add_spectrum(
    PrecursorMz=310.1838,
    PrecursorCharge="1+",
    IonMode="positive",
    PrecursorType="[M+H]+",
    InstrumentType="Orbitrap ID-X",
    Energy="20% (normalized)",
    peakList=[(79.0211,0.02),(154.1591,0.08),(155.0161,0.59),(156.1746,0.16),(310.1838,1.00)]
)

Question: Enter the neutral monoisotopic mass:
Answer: 309.1763
Question: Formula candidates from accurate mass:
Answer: C17H27NO2S (+0.9 ppm), C9H23N7O5 (+1.5 ppm), C14H28FNO3S (-2.8 ppm), C14H25F2NO4 (+4.4 ppm); 8 CHNOPSFCl formulas within 5 ppm
Question: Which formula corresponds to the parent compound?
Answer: C17H27NO2S
Question: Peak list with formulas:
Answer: 156.1746 C10H22N+; 155.0161 C7H7O2S+; 154.1591 C10H20N+
Question: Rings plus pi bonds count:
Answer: 5
Question: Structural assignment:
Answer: c1(C(=O)O)cc(CN2CCCC(C(C)(C)C)CC2)c(C)s1
